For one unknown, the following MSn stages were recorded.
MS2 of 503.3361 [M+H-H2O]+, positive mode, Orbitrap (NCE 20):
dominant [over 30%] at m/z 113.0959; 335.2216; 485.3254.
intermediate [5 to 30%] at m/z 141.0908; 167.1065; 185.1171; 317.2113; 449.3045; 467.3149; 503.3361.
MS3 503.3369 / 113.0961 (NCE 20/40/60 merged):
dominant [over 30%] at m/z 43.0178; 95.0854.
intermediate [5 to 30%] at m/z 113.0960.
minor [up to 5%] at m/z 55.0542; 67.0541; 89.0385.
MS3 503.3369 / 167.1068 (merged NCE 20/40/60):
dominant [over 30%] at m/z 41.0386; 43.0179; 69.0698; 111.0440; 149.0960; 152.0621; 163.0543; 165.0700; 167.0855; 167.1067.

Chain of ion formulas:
C30H47O6+, minus C23H34O5 gives C7H13O+
C30H47O6+, minus C20H32O4 gives C10H15O2+
- Neutral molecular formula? C30H48O7
- Putative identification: Cucurbitacin IIb
- Give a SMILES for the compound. CC(C)(O)CCC(=O)C(C)(O)C1C(O)CC2(C)C3CC=C4C(CC(O)C(O)C4(C)C)C3(C)C(=O)CC12C
